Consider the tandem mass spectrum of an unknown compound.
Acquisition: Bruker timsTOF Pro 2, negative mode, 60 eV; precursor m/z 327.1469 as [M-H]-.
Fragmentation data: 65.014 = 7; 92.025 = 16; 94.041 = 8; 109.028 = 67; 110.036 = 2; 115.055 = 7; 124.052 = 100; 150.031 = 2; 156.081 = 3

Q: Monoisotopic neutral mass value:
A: 328.1535
Q: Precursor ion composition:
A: C17H19N4O3-
Q: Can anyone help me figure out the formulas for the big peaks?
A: 124.052 C5H6N3O-, 109.028 C6H5O2-, 92.025 C4H2N3-
Q: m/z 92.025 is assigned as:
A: C4H2N3-
Q: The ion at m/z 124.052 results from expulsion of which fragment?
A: C12H13NO2
Q: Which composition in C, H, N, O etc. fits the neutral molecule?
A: C17H20N4O3
Q: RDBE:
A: 10
Q: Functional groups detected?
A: alcohol; methoxy; urea; benzene ring; pyrimidine
Q: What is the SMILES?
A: COc1nccc(NC(=O)N(CCO)C2CCc3ccccc32)n1
